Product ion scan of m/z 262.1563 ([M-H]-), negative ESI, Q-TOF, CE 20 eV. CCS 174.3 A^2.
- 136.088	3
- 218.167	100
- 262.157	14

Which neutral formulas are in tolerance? C14H21N3O2 (+0.8 ppm), C7H21N9S (-1.8 ppm), C11H22FN3O3 (-3.6 ppm), C12H26NO3P (-5.5 ppm); 7 CHNOPSFCl formulas within 10 ppm
Give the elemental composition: C14H21N3O2
Which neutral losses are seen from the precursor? CO2 (carbon dioxide) to 218.167
Note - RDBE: 6
Write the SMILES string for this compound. CC(C)c1nccc(N2CCCCC2CC(=O)O)n1
